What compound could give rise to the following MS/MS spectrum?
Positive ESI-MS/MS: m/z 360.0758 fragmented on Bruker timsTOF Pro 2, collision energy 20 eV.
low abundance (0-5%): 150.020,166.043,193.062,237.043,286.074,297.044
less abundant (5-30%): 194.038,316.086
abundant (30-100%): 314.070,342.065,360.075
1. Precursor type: [M+H]+
2. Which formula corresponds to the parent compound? C17H14ClN3O4
3. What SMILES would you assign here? N1(c2cccc(Cl)c2)CCC(NC(=O)c2ccc(C(=O)O)nc2)C1=O
